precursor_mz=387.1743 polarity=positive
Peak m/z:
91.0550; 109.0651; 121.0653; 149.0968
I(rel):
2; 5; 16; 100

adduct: [M+H]+
neutral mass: 386.1664
formula: C21H26N2O3S
fragments: 149.0968 C10H13O+, 121.0653 C8H9O+, 109.0651 C7H9O+
smiles: COc1ccc(C(C)(C)C(=O)N2CCC(NC(=O)c3ccsc3)CC2)cc1
name: N-{1-[2-(4-methoxyphenyl)-2-methylpropanoyl]piperidin-4-yl}thiophene-3-carboxamide
instrument: Bruker timsTOF Pro 2
collision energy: 40 eV
ccs: 194.2
